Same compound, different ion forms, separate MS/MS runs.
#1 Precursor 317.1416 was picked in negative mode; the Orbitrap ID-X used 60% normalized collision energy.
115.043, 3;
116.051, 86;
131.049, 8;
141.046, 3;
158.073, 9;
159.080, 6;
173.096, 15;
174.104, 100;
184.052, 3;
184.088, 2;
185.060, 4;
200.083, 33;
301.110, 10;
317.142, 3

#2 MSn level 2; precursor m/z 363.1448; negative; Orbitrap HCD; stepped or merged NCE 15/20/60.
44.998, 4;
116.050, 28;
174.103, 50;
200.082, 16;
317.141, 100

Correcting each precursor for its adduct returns 318.1489 from 317.1416 as [M-H]-; 318.1466 from 363.1448 as [M+HCOO]-.
1. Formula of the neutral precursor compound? C19H18N4O
2. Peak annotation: from the [M-H]- precursor, 301.110 C18H13N4O-; 200.083 C11H10N3O-; 174.104 C10H12N3-; 158.073 C9H8N3-; 116.051 C8H6N-
3. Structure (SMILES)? CC(C)c1nc2ccc(NC(=O)c3cccc4[nH]ccc34)cc2[nH]1
4. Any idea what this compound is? EiM08-38465
